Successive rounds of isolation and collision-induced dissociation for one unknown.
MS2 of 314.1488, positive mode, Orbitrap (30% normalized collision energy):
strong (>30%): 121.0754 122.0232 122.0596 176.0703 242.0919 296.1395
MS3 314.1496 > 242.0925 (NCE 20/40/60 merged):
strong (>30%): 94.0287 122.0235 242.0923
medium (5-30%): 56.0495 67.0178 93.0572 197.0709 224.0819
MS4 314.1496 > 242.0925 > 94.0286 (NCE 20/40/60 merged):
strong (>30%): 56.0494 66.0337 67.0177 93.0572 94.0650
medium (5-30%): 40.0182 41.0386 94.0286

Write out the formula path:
C17H20N3O3+ -(C4H8O)-> C13H12N3O2+ -(C8H8N2O)-> C5H4NO+
1. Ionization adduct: [M+H]+
2. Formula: C17H19N3O3
3. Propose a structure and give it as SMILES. O=C(NCC(O)c1ccccn1)c1ccnc(OCC2CC2)c1
